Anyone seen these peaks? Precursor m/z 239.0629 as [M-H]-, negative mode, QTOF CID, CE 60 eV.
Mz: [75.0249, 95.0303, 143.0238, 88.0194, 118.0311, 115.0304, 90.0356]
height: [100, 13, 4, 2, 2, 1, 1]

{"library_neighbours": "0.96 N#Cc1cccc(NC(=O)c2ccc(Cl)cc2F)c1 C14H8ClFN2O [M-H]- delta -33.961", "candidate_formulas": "C14H9FN2O (+1.2 ppm), C12H14FO2P (-5.7 ppm), C17H8N2 (+5.9 ppm), C9H9F5N2 (+6.6 ppm), C7H6F2N8 (+7.6 ppm); 18 CHNOPSFCl formulas within 10 ppm", "formula": "C14H9FN2O", "precursor_ion": "C14H8FN2O-", "smiles": "N#Cc1cccc(NC(=O)c2cccc(F)c2)c1"}
